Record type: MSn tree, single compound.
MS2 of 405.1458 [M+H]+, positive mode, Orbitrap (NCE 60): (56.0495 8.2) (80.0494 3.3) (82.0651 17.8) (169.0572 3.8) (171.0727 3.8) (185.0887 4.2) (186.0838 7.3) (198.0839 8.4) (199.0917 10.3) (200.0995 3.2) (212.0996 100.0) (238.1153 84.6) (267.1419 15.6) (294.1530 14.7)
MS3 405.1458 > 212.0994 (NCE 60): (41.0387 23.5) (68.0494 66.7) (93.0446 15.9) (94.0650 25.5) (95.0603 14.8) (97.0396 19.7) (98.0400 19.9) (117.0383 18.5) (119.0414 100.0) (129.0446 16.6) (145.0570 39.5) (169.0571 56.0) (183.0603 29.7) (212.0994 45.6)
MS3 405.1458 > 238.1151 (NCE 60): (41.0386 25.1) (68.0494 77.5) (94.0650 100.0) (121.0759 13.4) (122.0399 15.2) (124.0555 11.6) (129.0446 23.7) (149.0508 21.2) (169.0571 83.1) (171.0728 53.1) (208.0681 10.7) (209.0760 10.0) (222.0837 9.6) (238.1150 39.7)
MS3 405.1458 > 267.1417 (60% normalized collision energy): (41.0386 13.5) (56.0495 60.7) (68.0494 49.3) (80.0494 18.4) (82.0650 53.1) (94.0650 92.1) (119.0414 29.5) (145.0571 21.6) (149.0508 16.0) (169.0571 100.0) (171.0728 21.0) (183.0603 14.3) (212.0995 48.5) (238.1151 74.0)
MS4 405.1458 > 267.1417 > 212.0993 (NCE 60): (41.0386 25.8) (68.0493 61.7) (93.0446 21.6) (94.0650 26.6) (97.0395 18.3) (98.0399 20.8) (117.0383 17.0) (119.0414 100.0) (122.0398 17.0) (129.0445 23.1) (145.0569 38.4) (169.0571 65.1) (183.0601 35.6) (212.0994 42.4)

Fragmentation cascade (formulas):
C16H18F5N6O+ -(C6H6F3N3O)-> C10H12F2N3+
C16H18F5N6O+ -(C4H4F3N3O)-> C12H14F2N3+
C16H18F5N6O+ -(C3HF3N2O)-> C13H17F2N4+ -(C3H5N)-> C10H12F2N3+
- From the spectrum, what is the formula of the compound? C16H17F5N6O
- Tentative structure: o1c(CN2CCN(c3cc(C(F)F)nc(C4CC4)n3)CC2)nnc1C(F)(F)F
